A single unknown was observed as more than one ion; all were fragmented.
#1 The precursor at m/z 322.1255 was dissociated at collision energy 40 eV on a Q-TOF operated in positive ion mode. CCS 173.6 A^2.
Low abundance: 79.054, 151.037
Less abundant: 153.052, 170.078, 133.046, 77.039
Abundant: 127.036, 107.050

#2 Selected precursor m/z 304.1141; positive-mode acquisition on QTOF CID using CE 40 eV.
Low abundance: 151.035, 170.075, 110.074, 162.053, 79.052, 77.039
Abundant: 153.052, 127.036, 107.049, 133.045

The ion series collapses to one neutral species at 321.1182 from 322.1255 as [M+H]+, 321.1174 from 304.1141 as [M+H-H2O]+.
formula	C17H17F2NO3
fragments	from the [M+H-H2O]+ precursor, 153.052 C9H7F2+, 151.035 C9H5F2+, 133.045 C9H6F+, 127.036 C7H5F2+, 107.049 C7H7O+
smiles	O=C(Cc1cccc(O)c1)NCC(O)Cc1ccc(F)cc1F
name	N-[3-(2,4-difluorophenyl)-2-hydroxypropyl]-2-(3-hydroxyphenyl)acetamide
